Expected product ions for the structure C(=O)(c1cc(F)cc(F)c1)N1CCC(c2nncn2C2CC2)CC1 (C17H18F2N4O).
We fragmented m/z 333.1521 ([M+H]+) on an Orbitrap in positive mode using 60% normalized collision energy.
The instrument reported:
41.0384 4 C3H5+
82.0648 6 C5H8N+
110.0709 3 C5H8N3+
111.0237 4
131.0299 12
133.0444 3
141.0143 100 C7H3F2O+
141.0257 17
153.0506 5
